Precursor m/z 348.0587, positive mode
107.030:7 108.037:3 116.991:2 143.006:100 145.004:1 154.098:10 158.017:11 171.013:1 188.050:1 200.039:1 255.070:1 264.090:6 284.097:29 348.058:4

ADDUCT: [M+H]+
CANDIDATE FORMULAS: C8H19Cl2N7S2 (-1.8 ppm), C13H15ClFN3O3S (+2.2 ppm), C10H15F2NO8S (+8.0 ppm), C12H14ClF4NO4 (-9.6 ppm), C9H17Cl2FN5O2P (+9.6 ppm); 111 CHNOPSFCl formulas within 10 ppm
FORMULA: C13H15ClFN3O3S
SMILES: CC(C)(C)c1nc(NS(=O)(=O)Cc2ccc(F)c(Cl)c2)no1
NAME: N-(5-tert-butyl-1,2,4-oxadiazol-3-yl)-1-(3-chloro-4-fluorophenyl)methanesulfonamide
INSTRUMENT: Bruker timsTOF Pro 2
COLLISION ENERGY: stepped 20/40/60 eV
CCS: 164.9
